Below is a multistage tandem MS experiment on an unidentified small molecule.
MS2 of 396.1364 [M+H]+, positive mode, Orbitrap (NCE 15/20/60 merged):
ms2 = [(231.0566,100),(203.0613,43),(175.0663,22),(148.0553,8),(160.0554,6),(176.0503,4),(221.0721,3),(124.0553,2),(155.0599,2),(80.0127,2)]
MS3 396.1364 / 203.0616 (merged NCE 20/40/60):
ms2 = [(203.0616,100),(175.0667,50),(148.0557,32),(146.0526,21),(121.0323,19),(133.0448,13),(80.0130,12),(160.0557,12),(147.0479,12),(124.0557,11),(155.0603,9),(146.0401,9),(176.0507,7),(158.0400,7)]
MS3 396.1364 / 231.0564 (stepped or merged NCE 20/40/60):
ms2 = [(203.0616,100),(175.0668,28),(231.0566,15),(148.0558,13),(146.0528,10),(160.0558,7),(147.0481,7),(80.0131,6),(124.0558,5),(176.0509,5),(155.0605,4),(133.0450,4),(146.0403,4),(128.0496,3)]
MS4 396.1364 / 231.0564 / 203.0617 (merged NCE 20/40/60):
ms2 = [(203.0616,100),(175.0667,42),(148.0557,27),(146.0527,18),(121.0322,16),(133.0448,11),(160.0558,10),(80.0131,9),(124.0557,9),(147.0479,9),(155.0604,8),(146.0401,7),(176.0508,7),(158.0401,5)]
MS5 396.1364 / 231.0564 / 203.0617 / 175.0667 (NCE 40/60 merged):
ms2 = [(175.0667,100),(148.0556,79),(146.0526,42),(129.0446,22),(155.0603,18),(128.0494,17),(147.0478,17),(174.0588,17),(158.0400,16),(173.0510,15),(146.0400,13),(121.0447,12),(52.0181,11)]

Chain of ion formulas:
C21H19FN3O4+, minus C10H11NO3 gives C11H8FN2O+
C21H19FN3O4+, minus C9H11NO2 gives C12H8FN2O2+, minus CO gives C11H8FN2O+, minus CO gives C10H8FN2+
FORMULA	C21H18FN3O4
SMILES	O=C(Cn1nc(-c2ccccc2F)ccc1=O)NC(Cc1ccccc1)C(=O)O
